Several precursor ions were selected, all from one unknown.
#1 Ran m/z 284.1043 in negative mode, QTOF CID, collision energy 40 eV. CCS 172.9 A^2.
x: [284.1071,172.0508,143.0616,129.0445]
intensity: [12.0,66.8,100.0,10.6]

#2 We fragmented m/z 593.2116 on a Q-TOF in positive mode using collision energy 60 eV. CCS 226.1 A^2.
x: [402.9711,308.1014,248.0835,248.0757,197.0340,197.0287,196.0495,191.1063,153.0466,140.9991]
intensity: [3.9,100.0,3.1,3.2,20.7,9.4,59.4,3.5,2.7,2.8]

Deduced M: 285.1116 from 284.1043 as [M-H]-; 285.1112 from 593.2116 as [2M+Na]+.
Molecular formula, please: C15H15N3O3. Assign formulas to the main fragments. from the [2M+Na]+ precursor, 308.1014 C15H15N3NaO3+, 248.0835 C15H10N3O+, 196.0495 C11H6N3O+. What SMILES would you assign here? O=C(O)CC1(NC(=O)c2ccc3cccnc3n2)CCC1. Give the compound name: 2-[1-(1,8-naphthyridine-2-amido)cyclobutyl]acetic acid.
